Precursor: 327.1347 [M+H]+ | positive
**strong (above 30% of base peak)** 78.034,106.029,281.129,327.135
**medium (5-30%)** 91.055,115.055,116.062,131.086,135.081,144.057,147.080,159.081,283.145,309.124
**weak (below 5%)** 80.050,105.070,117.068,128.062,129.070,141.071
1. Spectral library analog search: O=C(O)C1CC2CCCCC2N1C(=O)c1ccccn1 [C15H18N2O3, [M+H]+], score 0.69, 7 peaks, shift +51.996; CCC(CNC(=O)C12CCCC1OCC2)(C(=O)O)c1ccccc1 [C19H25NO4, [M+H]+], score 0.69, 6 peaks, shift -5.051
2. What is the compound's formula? C18H18N2O4
3. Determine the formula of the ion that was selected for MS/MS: C18H19N2O4+
4. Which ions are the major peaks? 309.124 C18H17N2O3+, 281.129 C17H17N2O2+, 135.081 C9H11O+, 106.029 C6H4NO+, 78.034 C5H4N+
5. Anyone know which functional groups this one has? carboxylic acid; amide; methoxy; benzene ring; pyridine
6. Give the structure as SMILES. COc1ccc2c(c1)N(C(=O)c1ccnc(C(=O)O)c1)CCCC2
7. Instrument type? Bruker timsTOF Pro 2
8. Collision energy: stepped 20/40/60 eV
9. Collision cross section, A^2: 174.9
